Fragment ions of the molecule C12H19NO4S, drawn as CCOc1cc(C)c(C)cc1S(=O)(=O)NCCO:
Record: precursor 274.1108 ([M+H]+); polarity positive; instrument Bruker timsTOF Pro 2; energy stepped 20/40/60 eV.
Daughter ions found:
169.032 999
91.055 490
141.037 295
77.039 233
79.054 151
93.069 116
123.080 86
105.070 72
171.031 58
213.059 51
123.027 50
195.048 48
167.053 47
121.064 45
120.057 39
103.055 33
119.050 27
137.060 23
Collision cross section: 160.0
